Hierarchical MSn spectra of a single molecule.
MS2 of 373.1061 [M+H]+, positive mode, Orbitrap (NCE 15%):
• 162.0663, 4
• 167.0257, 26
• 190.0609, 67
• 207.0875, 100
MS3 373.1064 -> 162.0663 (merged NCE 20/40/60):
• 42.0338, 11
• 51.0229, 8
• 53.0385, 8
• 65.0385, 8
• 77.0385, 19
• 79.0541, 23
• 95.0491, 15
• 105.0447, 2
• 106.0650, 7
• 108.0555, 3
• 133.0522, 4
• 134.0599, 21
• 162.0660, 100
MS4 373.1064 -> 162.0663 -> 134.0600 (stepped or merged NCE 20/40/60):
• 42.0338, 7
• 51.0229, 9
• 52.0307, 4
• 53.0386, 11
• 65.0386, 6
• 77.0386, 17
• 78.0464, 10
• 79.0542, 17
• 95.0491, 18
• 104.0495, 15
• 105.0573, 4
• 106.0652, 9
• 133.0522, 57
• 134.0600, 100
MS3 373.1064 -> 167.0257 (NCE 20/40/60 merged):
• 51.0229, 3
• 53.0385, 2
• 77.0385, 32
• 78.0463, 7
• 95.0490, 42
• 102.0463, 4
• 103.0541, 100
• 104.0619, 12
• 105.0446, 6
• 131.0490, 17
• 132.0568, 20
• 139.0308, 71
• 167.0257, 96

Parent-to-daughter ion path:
C18H18ClN4O3+ -(C10H10ClNO2)-> C8H8N3O+ -(N2)-> C8H8NO+
C18H18ClN4O3+ -(C9H10N4O2)-> C9H8ClO+
Question: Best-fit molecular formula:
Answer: C18H17ClN4O3
Question: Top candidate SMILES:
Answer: Cc1nc2cc[nH]n2c(=O)c1CC(=O)NC1CCOc2c(Cl)cccc21
